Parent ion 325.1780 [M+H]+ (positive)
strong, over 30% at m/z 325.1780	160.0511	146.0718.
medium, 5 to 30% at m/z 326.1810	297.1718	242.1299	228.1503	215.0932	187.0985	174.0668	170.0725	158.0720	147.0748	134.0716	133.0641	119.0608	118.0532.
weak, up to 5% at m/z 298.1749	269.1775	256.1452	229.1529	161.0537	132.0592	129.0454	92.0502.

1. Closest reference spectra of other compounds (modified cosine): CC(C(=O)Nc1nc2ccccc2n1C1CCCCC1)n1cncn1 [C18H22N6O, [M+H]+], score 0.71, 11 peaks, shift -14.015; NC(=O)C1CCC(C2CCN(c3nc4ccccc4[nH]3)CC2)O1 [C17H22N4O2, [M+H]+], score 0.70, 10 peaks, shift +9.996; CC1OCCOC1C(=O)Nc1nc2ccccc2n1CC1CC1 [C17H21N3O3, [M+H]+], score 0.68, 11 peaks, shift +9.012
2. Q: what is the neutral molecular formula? C17H20N6O
3. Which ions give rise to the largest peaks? 160.0511 C8H6N3O+, 158.0720 C9H8N3+, 146.0718 C8H8N3+
4. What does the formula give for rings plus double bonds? 11
5. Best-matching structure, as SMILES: c1cccc2c1nc(NC(=O)Cn1ccnn1)n2C1CCCCC1
6. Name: N-(1-cyclohexyl-1H-1,3-benzodiazol-2-yl)-2-(1H-1,2,3-triazol-1-yl)acetamide
7. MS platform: Bruker timsTOF Pro 2
8. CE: 20/40/60 eV combined
9. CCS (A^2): 175.4
